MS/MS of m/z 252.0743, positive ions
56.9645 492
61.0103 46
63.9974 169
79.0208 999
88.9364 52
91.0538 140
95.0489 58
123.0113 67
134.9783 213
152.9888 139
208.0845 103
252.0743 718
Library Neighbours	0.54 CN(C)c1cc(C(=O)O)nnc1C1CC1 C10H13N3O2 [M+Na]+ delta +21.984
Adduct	[M+Na]+
Neutral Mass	229.0851
Candidate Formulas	C12H11N3O2 (-0.2 ppm), C9H15ClF3N (+2.5 ppm), C7H12ClN7 (+3.5 ppm), C7H14F3N3S (-4.3 ppm), C6H17Cl2N5 (-4.5 ppm)
Formula	C12H11N3O2
Fragments	208.0845 C11H11N3Na+
Smiles	O=C(O)c1nnn(-c2ccccc2)c1C1CC1
Name	5-cyclopropyl-1-phenyl-1H-1,2,3-triazole-4-carboxylic acid
Instrument	Orbitrap ID-X
Collision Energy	NCE 15/20/60 merged
